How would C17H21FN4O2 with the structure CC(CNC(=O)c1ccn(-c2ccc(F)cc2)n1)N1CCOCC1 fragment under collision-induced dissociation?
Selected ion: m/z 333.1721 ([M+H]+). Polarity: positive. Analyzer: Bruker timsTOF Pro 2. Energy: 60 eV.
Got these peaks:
#	M/Z	Rel. Int.	assignment
1	189.0468	100	C10H6FN2O+
2	134.0407	47
3	160.0441	16	C9H5FN2+
4	141.0454	11
5	161.0512	11	C9H6FN2+
6	107.0296	6
7	95.0296	4	C6H4F+
8	188.0627	3	C10H7FN3+
9	114.0346	3
CCS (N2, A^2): 183.0
